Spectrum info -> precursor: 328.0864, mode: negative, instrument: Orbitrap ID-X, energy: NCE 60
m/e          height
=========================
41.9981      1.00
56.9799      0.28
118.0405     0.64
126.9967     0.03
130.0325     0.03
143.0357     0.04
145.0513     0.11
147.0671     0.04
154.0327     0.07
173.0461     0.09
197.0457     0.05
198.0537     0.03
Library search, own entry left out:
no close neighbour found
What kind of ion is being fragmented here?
[M-H]-
Monoisotopic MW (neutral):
329.0946
Identify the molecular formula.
C15H15N5O2S
Fragment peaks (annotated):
173.0461 C8H5N4O-; 154.0327 C7H8NOS-; 147.0671 C7H7N4-; 145.0513 C7H5N4-; 118.0405 C6H4N3-; 41.9981 CNO-
Peaks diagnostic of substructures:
41.9981 = cyanate
Structural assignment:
c1(CNC(=O)c2csc(C3CCCO3)n2)nc2ncccc2[nH]1
